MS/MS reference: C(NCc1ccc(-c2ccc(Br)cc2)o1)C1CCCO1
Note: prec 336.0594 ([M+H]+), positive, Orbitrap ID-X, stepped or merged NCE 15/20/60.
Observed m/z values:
# m/z|height|annotation
128.0618|52|C10H8+
156.0567|5|C11H8O+
182.9438|4|
234.9753|100|C11H8BrO+
